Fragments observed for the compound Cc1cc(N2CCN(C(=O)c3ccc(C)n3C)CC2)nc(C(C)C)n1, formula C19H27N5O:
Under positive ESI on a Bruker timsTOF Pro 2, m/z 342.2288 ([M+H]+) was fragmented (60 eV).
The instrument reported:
(77.040 2) C6H5+;(94.066 15) C6H8N+;(122.061 100) C7H8NO+;(135.092 3) C8H11N2+;(136.100 3) C8H12N2+;(162.103 4) C9H12N3+;(164.119 6) C9H14N3+;(178.135 6) C10H16N3+;(191.119 5) C11H15N2O+;(221.177 4) C12H21N4+
Ion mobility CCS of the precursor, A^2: 193.8
